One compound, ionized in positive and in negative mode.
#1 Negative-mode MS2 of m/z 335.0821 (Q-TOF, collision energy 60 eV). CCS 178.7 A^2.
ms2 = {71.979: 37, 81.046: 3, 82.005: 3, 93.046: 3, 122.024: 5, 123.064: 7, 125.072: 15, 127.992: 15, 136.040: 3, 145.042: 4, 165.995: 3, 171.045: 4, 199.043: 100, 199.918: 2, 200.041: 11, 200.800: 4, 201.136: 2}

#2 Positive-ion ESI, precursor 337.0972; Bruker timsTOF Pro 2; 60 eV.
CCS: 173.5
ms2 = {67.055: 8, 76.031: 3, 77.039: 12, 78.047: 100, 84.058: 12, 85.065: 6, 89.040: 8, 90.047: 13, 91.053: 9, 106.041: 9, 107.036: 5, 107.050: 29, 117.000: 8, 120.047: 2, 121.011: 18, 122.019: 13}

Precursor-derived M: 336.0894 from 335.0821 as [M-H]-; 336.0899 from 337.0972 as [M+H]+.
Question: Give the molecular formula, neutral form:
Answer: C14H16N4O4S
Question: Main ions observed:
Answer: from the [M+H]+ precursor, 121.011 C7H5S+; 106.041 C5H4N3+; 90.047 C7H6+; 78.047 C6H6+; 77.039 C6H5+
Question: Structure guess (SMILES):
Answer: O=c1[nH]nc(SCc2ccc([N+](=O)[O-])cc2)n1CC1CCCO1
